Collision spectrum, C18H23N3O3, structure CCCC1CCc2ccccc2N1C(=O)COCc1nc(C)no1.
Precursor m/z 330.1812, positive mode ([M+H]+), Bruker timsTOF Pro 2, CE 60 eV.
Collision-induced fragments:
|mass/charge|Relative intensity|
|---:|---:|
|97.040|100|
|118.066|88|
|91.054|61|
|144.081|54|
|130.066|51|
|106.065|50|
|132.081|50|
|145.089|41|
|117.058|29|
|131.073|28|
|120.081|25|
|69.045|22|
|146.097|19|
|67.042|19|
|116.050|18|
|160.113|15|
Collision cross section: 178.7
